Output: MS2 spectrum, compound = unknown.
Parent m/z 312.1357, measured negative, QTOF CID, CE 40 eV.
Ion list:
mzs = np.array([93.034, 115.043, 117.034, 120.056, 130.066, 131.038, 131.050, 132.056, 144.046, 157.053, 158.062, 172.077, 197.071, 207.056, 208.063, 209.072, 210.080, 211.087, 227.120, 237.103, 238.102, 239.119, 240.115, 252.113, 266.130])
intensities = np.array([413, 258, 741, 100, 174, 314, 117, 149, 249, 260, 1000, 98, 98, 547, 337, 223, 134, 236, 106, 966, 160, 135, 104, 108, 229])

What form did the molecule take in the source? [M-H]-
Neutral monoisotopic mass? 313.1426
Composition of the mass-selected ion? C17H18N3O3-
Neutral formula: C17H19N3O3
Which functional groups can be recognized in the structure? carboxylic acid, tertiary amine, benzene ring, furan, pyrazole
Connectivity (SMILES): CCn1cc(CN(C)Cc2c(C(=O)O)oc3ccccc23)cn1
Chemical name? 3-({[(1-ethyl-1H-pyrazol-4-yl)methyl](methyl)amino}methyl)-1-benzofuran-2-carboxylic acid
